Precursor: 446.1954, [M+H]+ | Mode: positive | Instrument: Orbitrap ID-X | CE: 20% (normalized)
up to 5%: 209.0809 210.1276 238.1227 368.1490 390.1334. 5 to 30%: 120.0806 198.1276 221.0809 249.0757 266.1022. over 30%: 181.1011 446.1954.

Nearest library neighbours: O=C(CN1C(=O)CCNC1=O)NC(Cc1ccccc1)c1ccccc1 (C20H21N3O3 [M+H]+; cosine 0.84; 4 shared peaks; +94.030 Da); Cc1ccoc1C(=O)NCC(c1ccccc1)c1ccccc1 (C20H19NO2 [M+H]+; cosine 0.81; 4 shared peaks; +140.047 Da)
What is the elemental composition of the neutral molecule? C27H27NO5
Write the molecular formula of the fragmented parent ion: C27H28NO5+
Which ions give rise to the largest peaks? 266.1022 C13H16NO5+, 249.0757 C13H13O5+, 181.1011 C14H13+
Precursor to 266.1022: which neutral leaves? C14H12
Structural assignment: CC1(C)CC(=O)c2c(O)cc(OCC(=O)NCC(c3ccccc3)c3ccccc3)cc2O1
